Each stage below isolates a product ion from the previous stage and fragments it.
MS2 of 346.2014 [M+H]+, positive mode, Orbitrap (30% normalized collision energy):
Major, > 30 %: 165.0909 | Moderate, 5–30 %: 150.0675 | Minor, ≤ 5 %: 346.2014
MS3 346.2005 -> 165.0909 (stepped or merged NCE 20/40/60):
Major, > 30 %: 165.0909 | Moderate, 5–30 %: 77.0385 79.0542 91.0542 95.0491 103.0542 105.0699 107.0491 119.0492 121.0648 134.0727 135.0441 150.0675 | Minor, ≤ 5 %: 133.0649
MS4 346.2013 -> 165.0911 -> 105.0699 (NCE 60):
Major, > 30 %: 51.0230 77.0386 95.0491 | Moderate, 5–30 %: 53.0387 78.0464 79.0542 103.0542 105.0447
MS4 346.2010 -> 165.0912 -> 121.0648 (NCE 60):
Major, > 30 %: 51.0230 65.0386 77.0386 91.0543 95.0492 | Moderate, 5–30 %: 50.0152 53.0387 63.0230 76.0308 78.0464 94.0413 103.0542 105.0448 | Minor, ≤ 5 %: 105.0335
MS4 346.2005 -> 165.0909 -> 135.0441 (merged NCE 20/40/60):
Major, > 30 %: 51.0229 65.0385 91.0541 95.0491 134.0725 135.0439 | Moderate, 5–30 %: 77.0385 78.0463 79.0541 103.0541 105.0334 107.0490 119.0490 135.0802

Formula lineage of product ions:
C20H28NO4+ -(C10H15NO2)-> C10H13O2+ -(C2H4O2)-> C8H9+
C20H28NO4+ -(C10H15NO2)-> C10H13O2+ -(C2H4O)-> C8H9O+
C20H28NO4+ -(C10H15NO2)-> C10H13O2+ -(C2H6)-> C8H7O2+
{"formula": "C20H27NO4", "class": "Benzenoids > Benzene and substituted derivatives > Methoxybenzenes", "smiles": "COc1ccc(CCNCC(O)COc2cccc(C)c2)cc1OC", "name": "Bevantolol"}
